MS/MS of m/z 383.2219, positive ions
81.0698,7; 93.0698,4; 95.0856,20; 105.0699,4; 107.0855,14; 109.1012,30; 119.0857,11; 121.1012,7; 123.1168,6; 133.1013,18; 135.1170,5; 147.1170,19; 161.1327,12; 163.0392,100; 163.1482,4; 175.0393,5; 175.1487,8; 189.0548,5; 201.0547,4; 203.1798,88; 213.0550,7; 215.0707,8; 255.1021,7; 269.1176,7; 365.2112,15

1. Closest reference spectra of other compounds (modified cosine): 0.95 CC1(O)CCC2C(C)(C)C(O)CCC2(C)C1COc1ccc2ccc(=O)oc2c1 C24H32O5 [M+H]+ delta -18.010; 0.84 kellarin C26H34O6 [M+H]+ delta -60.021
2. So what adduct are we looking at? [M+H]+
3. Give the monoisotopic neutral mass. 382.2144
4. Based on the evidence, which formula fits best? C24H30O4
5. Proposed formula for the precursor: C24H31O4+
6. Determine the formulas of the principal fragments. 203.1798 C15H23+, 163.0392 C9H7O3+, 147.1170 C11H15+, 109.1012 C8H13+, 95.0856 C7H11+
7. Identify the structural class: Phenylpropanoids and polyketides / Coumarins and derivatives
8. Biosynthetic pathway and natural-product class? Shikimates and Phenylpropanoids > Coumarins
9. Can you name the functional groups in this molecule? alcohol, benzene ring
10. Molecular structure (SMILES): C=C1CCC2C(C)(C)C(O)CCC2(C)C1COc1ccc2ccc(=O)oc2c1
11. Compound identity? Gummosin
12. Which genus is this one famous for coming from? Ferula
13. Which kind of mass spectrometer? Orbitrap ID-X
14. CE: NCE 20%
